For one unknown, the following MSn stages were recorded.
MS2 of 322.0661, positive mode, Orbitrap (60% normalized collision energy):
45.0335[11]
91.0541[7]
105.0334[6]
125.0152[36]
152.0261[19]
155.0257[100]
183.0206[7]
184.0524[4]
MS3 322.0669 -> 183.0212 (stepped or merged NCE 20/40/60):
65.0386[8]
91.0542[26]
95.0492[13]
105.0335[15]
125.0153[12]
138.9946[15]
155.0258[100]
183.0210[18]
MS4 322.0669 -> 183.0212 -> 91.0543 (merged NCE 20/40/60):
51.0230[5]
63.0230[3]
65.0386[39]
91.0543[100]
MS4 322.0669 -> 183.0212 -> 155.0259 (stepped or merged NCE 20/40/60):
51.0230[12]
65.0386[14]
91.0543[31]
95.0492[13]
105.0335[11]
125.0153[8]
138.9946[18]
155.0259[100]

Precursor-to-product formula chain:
C16H17ClNO2S+ -(C7H9NS)-> C9H8ClO2+ -(C2HClO2)-> C7H7+
C16H17ClNO2S+ -(C7H9NS)-> C9H8ClO2+ -(CO)-> C8H8ClO+
Determine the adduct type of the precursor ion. [M+H]+. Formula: C16H16ClNO2S. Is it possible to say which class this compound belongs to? Carboxylic acids and derivatives / Amino acids, peptides, and analogues. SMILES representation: COC(=O)C(c1ccccc1Cl)N1CCc2sccc2C1. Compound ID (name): clopidogrel.
